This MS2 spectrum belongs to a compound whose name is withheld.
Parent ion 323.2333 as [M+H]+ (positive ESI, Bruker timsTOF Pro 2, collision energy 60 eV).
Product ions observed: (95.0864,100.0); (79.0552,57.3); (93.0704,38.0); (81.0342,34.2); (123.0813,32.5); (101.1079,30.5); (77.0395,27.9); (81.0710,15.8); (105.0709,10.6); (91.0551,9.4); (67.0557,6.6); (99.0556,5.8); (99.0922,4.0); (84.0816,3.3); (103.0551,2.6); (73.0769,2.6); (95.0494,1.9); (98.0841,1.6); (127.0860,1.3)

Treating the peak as [M+H]+ leaves a neutral of 323.2333 - 1.0073 = 322.2260 Da.
15 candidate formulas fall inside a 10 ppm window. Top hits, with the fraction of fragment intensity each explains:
C18H30N2O3 +1.2 ppm, 98%
C16H27FN6 -6.5 ppm, 81%
C14H26N8O +9.5 ppm, 98%
Coverage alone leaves C18H30N2O3 and C14H26N8O tied. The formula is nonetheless C18H30N2O3 (+1.2 ppm, RDBE 5).
Top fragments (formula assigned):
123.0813 C8H11O+, loss of C10H20N2O2
101.1079 C5H13N2+, loss of C13H18O3
95.0864 C7H11+, loss of C11H20N2O3
93.0704 C7H9+, loss of C11H22N2O3
81.0342 C5H5O+, loss of C13H26N2O2
79.0552 C6H7+, loss of C12H24N2O3
77.0395 C6H5+, loss of C12H26N2O3
Proposed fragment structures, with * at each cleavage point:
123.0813 *C(=O)C1C2CCCCC21
101.1079 *N1CCCN(*)CC1
95.0864 *C1C2CCCCC12
93.0704 *C1C2CCCCC12
Final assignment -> 2-methylpropyl 4-{bicyclo[4.1.0]heptane-7-carbonyl}-1,4-diazepane-1-carboxylate, C18H30N2O3, CC(C)COC(=O)N1CCCN(C(=O)C2C3CCCCC32)CC1
